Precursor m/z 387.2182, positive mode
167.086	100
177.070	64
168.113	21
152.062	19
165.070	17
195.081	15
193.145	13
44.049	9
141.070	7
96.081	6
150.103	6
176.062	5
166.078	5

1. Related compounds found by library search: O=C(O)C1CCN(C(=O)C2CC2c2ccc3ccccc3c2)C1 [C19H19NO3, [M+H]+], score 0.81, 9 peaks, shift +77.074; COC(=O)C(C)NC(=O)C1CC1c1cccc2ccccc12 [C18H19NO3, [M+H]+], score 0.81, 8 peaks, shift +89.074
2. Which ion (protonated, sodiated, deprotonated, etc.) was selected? [M+H]+
3. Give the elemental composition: C24H26N4O
4. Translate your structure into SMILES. O=C(C1CC1c1ccc2ccccc2c1)N1CCn2c(nnc2C2CCCC2)C1
5. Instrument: Orbitrap ID-X
6. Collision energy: 60% (normalized)
